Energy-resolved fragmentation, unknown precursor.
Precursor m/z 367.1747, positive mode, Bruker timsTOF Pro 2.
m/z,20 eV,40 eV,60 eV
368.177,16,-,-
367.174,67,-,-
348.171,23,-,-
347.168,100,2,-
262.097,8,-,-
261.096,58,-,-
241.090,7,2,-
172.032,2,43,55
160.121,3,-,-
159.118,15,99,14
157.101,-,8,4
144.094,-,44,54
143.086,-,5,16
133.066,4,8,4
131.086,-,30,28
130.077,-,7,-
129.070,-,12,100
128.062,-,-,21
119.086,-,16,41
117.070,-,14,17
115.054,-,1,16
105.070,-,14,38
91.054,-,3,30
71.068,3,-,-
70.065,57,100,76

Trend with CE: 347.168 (C18H21F2N4O+) dominant early, 129.070 (C10H9+) dominant late.
{"adduct": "[M+H]+", "fragments": "347.168 C18H21F2N4O+; 261.096 C10H12F3N4O+; 172.032 C6H4F2N3O+; 143.086 C11H11+; 131.086 C10H11+; 129.070 C10H9+; 128.062 C5H7FN3+; 119.086 C9H11+", "formula": "C18H21F3N4O", "smiles": "Cc1cccc(C2CCCN2C(=O)Nc2cn(C)nc2C(F)(F)F)c1C"}
